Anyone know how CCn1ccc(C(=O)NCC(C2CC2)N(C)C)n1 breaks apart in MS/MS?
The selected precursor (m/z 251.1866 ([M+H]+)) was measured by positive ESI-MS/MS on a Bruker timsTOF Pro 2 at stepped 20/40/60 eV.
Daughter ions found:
123.056 = 999
95.024 = 512
206.129 = 456
251.187 = 80
188.119 = 36
152.083 = 23
CCS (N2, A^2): 160.7
